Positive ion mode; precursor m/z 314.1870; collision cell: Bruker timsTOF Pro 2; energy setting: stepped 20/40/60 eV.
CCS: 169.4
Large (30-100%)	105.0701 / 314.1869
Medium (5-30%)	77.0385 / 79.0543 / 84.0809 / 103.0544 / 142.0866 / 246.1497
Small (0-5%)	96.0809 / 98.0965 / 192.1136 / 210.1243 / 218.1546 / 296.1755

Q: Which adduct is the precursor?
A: [M+H]+
Q: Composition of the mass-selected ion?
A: C18H24N3O2+
Q: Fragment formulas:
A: 246.1497 C15H20NO2+, 105.0701 C8H9+, 103.0544 C8H7+, 79.0543 C6H7+, 77.0385 C6H5+
Q: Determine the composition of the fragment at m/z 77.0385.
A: C6H5+
Q: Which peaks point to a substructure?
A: 84.0809 = tetrahydropyridinium (piperidine type), 77.0385 = phenyl
Q: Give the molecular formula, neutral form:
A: C18H23N3O2
Q: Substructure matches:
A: amide, benzene ring, piperidine, pyrazole
Q: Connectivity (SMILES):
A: O=C(COCCc1ccccc1)N1CCCC(n2cccn2)C1
Q: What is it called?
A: 2-(2-phenylethoxy)-1-[3-(1H-pyrazol-1-yl)piperidin-1-yl]ethan-1-one
